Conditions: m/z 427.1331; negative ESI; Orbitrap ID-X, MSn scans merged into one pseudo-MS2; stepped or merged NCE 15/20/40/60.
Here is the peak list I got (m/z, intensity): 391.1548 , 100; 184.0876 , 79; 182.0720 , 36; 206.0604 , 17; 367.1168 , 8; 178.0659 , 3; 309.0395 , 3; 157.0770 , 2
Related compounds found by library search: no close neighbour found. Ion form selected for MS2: [M+Cl]-. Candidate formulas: C25H20N4O (0.0 ppm), C16H32Cl2F2N2S (+1.4 ppm), C14H31ClFN2O5P (-1.6 ppm), C20H20F4N4 (+3.3 ppm), C15H21FN10S (-4.7 ppm); 60 CHNOPSFCl formulas within 5 ppm. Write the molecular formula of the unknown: C25H20N4O. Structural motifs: urea, benzene ring, pyrimidine. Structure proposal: Cc1ncc(NC(=O)NC2c3ccccc3-c3ccccc32)c(-c2ccccc2)n1. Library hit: TrkA-IN-1.
